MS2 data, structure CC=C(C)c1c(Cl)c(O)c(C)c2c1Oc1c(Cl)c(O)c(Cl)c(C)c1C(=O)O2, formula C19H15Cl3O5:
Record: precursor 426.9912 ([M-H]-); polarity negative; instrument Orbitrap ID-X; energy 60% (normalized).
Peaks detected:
strong (>30%): 172.957 [C7H3Cl2O-] 216.946 [C8H3Cl2O3-] 320.000 330.992 332.000 [C17H10Cl2O3-] 347.994 [C17H10Cl2O4-]
medium (5-30%): 248.047 302.997
